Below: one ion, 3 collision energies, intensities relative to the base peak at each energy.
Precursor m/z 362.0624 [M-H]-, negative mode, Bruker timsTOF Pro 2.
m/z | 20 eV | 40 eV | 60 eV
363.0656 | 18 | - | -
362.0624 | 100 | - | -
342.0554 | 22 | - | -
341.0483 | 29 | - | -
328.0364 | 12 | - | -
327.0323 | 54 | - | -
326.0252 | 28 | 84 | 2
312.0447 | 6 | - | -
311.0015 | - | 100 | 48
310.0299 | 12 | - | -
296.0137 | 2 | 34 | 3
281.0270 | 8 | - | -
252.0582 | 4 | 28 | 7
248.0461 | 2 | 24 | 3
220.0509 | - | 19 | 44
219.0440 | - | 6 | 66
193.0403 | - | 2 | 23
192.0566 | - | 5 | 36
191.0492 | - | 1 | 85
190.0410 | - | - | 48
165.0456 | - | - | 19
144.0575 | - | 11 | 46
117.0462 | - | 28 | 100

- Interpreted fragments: 342.0554 C16H12N3O4S-, 327.0323 C15H9N3O4S-, 326.0252 C15H8N3O4S-, 311.0015 C14H5N3O4S-, 296.0137 C14H6N3O3S-
- Formula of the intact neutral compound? C16H14FN3O4S
- What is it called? 2-fluoro-4,5-dimethoxy-N-(quinoxalin-2-yl)benzene-1-sulfonamide
- Write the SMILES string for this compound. COc1cc(F)c(S(=O)(=O)Nc2cnc3ccccc3n2)cc1OC
